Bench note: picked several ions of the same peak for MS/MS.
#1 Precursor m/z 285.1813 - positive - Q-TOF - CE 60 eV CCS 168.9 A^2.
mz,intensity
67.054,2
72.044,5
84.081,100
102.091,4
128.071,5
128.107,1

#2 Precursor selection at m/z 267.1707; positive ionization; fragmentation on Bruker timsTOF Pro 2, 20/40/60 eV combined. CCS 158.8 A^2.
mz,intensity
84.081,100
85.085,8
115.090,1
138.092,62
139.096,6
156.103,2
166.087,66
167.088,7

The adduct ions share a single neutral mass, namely 284.1740 from 285.1813 as [M+H]+; 284.1740 from 267.1707 as [M+H-H2O]+.
Deduce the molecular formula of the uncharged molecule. C14H24N2O4. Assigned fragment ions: from the [M+H]+ precursor, 128.071 C6H10NO2+, 102.091 C5H12NO+, 84.081 C5H10N+, 72.044 C3H6NO+. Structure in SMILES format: CC(C)(C)C(=O)NCCC(=O)N1CCCCC1C(=O)O. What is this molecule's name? 1-[3-(2,2-dimethylpropanamido)propanoyl]piperidine-2-carboxylic acid.
